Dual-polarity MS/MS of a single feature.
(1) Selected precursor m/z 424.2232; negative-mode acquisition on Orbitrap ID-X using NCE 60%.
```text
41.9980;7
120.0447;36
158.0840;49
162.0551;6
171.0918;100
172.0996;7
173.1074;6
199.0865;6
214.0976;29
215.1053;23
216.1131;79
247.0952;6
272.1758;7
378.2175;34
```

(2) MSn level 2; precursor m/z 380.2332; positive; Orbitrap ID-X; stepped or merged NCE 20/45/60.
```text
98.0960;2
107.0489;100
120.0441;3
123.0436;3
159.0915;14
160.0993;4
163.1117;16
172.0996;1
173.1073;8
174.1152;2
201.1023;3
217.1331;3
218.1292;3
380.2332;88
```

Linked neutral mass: 379.2250 from 424.2232 as [M+HCOO]-; 379.2259 from 380.2332 as [M+H]+
So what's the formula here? C23H29N3O2. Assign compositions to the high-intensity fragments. from the [M+H]+ precursor, 173.1073 C11H13N2+, 163.1117 C11H15O+, 160.0993 C10H12N2+, 159.0915 C10H11N2+, 107.0489 C7H7O+. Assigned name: N-[(4-BUTOXYPHENYL)METHYL]-3-(2-ETHYL-1H-1,3-BENZODIAZOL-5-YL)PROPANAMIDE. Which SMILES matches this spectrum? CCCCOc1ccc(CNC(=O)CCc2ccc3nc(CC)[nH]c3c2)cc1.
